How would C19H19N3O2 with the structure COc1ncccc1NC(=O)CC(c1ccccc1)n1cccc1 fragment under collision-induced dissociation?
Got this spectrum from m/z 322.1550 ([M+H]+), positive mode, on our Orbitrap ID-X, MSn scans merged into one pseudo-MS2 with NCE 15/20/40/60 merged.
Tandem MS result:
170.0964: 100.0 (C12H12N+) | 131.0491: 95.3 (C9H7O+) | 103.0541: 85.8 (C8H7+) | 213.1022: 81.7 (C13H13N2O+) | 156.0806: 73.1 (C11H10N+) | 137.0344: 65.3 (C6H5N2O2+) | 77.0385: 55.1 (C6H5+) | 212.1070: 50.2
